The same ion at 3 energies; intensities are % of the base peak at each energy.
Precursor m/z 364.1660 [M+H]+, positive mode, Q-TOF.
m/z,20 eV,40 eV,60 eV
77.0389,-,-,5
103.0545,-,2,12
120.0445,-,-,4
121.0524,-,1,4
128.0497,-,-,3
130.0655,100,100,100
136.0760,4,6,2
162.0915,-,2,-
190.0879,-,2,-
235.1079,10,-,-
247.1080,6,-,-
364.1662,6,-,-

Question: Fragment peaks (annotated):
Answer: 235.1079 C12H15N2O3+; 130.0655 C9H8N+
Question: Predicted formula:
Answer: C21H21N3O3
Question: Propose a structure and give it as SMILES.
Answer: COc1ccccc1N1CC(C(=O)NCc2cc3ccccc3[nH]2)CC1=O
